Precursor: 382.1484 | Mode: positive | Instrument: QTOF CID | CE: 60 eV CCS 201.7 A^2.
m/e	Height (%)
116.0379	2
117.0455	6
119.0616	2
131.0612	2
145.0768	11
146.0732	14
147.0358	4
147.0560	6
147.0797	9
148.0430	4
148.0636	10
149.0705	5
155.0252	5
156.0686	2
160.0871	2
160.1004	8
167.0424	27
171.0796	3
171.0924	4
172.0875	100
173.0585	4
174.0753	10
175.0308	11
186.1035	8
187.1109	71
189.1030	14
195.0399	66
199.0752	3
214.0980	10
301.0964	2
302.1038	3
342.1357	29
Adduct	[M+H]+
Neutral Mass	381.1401
Candidate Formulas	C20H17F2N5O (+2.6 ppm), C21H26Cl2FN (-4.0 ppm), C19H25Cl2N3O (+9.6 ppm); 99 CHNOPSFCl formulas within 10 ppm
Formula	C20H17F2N5O
Fragments	342.1357 C20H16N5O+, 175.0308 C9H4FN2O+, 167.0424 C8H5F2N2+
Smiles	Cn1c(C2CC2)nc2cc(NC(=O)c3ccc4[nH]c(C(F)F)nc4c3)ccc21
